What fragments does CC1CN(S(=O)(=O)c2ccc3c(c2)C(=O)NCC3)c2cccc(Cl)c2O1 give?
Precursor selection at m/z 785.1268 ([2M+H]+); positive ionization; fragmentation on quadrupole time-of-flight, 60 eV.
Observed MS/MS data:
Big peaks, > 30 %: 182.037 | Mid-size peaks, 5–30 %: 146.061 147.068
Collision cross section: 257.2
